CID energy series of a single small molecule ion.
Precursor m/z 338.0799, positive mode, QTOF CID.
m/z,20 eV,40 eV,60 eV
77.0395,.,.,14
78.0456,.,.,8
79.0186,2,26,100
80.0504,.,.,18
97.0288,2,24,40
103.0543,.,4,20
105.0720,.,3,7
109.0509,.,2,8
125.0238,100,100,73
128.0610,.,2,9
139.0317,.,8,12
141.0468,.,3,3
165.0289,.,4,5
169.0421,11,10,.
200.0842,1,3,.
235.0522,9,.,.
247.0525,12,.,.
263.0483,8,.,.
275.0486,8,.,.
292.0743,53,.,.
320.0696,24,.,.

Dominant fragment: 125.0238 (C6H5O3+) at low energy, 79.0186 (C5H3O+) at high energy.
What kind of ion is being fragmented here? [M+H]+. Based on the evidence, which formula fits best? C16H16ClNO5. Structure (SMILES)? Cc1cc(OCC(=O)NCc2ccc(C(=O)O)o2)cc(C)c1Cl.
